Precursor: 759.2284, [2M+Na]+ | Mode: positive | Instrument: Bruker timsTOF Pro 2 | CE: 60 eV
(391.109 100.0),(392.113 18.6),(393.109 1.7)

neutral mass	368.1195
formula	C20H20N2O3S
precursor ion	C40H40N4NaO6S2+
